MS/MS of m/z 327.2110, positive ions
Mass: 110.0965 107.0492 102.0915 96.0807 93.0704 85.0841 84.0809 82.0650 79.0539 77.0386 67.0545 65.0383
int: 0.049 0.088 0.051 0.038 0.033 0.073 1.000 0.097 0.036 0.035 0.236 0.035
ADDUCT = [M+H]+
CANDIDATE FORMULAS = C15H24F2N6 (+2.1 ppm), C17H30N2O2S (+2.8 ppm), C14H29ClF2N4 (-3.5 ppm), C18H31O3P (+8.1 ppm), C14H26N6O3 (-8.9 ppm); 24 CHNOPSFCl formulas within 10 ppm
FORMULA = C17H30N2O2S
SMILES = CCSC1CCC(NC(=O)N2CCC(OCC3CC3)CC2)C1
INSTRUMENT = Bruker timsTOF Pro 2
COLLISION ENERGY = 60 eV
CCS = 185.5
